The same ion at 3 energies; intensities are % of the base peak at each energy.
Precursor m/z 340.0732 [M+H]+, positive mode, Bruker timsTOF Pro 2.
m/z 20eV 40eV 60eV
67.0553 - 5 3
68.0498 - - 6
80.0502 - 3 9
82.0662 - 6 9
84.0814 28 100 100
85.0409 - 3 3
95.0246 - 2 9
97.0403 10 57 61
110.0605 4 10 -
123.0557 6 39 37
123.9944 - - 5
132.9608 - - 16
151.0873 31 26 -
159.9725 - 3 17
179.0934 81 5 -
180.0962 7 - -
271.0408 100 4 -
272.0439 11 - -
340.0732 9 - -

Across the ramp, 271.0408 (C12H13Cl2N2O+) is the base peak at the low end and 84.0814 (C5H10N+) at the high end.
Main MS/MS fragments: 271.0408 C12H13Cl2N2O+; 179.0934 C8H11N4O+; 159.9725 C6H4Cl2N+; 123.0557 C6H7N2O+; 110.0605 C6H8NO+; 97.0403 C4H5N2O+; 84.0814 C5H10N+
Provide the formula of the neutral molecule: C14H15Cl2N5O
What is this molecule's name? N-(2,3-dichlorophenyl)-3-(1H-1,2,3-triazol-1-yl)piperidine-1-carboxamide
Resolved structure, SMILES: O=C(Nc1cccc(Cl)c1Cl)N1CCCC(n2ccnn2)C1
